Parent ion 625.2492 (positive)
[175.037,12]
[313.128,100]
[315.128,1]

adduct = [2M+H]+
formula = C14H15F3N4O
instrument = Bruker timsTOF Pro 2
collision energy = 20/40/60 eV combined
ccs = 245.3
